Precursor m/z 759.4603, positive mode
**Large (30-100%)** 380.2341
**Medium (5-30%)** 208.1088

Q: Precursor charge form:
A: [2M+H]+
Q: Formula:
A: C23H29N3O2
Q: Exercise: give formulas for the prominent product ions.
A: 380.2341 C23H30N3O2+; 208.1088 C10H14N3O2+
Q: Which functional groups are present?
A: amide, benzene ring, pyrrolidine
Q: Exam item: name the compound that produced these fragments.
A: N-[(1S)-7-(propan-2-yl)-1,2,3,4-tetrahydronaphthalen-1-yl]-5-(pyrrolidine-1-carbonyl)-1H-pyrrole-3-carboxamide
Q: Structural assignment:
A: CC(C)c1ccc2c(c1)C(NC(=O)c1c[nH]c(C(=O)N3CCCC3)c1)CCC2
Q: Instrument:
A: Bruker timsTOF Pro 2
Q: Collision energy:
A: 20 eV
Q: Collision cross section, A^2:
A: 282.6
